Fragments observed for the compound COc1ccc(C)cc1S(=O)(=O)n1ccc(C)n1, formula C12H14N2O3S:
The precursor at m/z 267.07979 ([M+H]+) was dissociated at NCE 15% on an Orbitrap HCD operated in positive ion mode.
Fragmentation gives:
m/z (Th)	I(rel)
267.08008	0.26
185.02686	1.00
137.05980	0.12
121.06484	0.06
109.06480	0.04
93.06987	0.23
91.05443	0.05
